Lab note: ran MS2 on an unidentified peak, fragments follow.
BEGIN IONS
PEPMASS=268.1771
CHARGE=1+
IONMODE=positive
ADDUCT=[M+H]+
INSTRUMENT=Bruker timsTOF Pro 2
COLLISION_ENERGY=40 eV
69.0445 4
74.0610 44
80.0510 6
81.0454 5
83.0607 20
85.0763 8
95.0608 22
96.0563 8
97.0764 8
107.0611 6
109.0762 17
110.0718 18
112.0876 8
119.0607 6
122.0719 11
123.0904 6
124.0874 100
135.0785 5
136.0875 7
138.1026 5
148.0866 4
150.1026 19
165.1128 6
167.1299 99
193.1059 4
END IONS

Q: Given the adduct [M+H]+, what is the neutral mass? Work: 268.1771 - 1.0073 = 267.1698 Da.
Formula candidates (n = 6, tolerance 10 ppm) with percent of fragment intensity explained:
C12H21N5O2 +1.1 ppm, 98%
C9H22FN5O3 -3.2 ppm, 14%
C10H26N3O3P -5.1 ppm, 14%
C11H26ClN3O2 -5.7 ppm, 10%
C11H25NO6 +6.1 ppm, 11%
C12H21N5O2 was retained as the molecular formula: +1.1 ppm, RDBE 5, best fragment agreement.
Observed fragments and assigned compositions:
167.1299 C8H15N4+, loss of C4H7NO2
150.1026 C8H12N3+, loss of C4H10N2O2
124.0874 C6H10N3+, loss of C6H12N2O2
110.0718 C5H8N3+, loss of C7H14N2O2
95.0608 C5H7N2+, loss of C7H15N3O2
83.0607 C4H7N2+, loss of C8H15N3O2
74.0610 C3H8NO+, loss of C9H14N4O
Candidate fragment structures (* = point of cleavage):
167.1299 *N1CCN(c2cnn(C)c2)CC1
150.1026 *CCN(CC*)c1cnn(C)c1
83.0607 *c1cnn(C)c1
74.0610 *C(N)COC
Identification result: 2-amino-3-methoxy-1-[4-(1-methyl-1H-pyrazol-4-yl)piperazin-1-yl]propan-1-one (C12H21N5O2) with SMILES COCC(N)C(=O)N1CCN(c2cnn(C)c2)CC1.
